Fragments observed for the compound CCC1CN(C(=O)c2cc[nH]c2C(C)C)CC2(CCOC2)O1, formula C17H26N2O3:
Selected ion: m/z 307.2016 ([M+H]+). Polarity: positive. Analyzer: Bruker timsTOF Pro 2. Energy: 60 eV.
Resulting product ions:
mz,intensity
67.042,4
68.050,17
79.055,2
80.050,38
81.071,3
83.050,4
91.055,6
92.050,17
93.058,100
94.030,9
107.073,5
108.081,64
118.065,6
121.053,36
136.076,67
Collision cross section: 174.6
